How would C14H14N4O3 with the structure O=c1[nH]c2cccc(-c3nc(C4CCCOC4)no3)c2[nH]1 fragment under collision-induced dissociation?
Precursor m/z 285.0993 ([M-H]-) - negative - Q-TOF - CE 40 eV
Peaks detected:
MZ = [103.030, 115.030, 129.033, 131.025, 132.033, 133.041, 157.028, 158.036, 172.037, 174.031, 197.059, 200.034, 212.082, 255.089]
ab = [3, 4, 22, 6, 49, 2, 96, 48, 2, 17, 6, 100, 17, 2]
annotation = ["C6H3N2-", "C7H3N2-", "", "C7H3N2O-", "C7H4N2O-", "C7H5N2O-", "", "", "", "", "", "", "", "C13H11N4O2-"]
